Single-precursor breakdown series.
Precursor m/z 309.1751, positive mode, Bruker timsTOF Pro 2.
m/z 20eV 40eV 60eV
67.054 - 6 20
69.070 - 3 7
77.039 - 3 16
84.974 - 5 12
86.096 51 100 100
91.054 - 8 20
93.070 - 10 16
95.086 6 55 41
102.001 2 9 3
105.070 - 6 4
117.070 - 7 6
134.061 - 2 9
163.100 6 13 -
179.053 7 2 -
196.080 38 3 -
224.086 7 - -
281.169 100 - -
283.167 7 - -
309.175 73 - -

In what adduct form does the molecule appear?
[M+H]+
Label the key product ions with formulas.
95.086 C7H11+; 93.070 C7H9+; 91.054 C7H7+; 86.096 C5H12N+; 77.039 C6H5+; 67.054 C5H7+
Determine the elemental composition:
C15H24N4OS
2D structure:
O=C(NCC1(N2CCCCC2)CCCCC1)c1cnns1
